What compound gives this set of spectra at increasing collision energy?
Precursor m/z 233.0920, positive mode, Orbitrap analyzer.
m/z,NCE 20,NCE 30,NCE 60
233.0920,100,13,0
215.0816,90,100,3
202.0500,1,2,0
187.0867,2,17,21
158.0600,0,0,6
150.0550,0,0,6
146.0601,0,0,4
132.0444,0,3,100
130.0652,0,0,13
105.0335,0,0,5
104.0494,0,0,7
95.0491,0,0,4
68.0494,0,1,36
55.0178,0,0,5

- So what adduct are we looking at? [M+H]+
- So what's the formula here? C12H12N2O3
- Structure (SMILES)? Cn1c(CCC(=O)O)nc2ccccc2c1=O
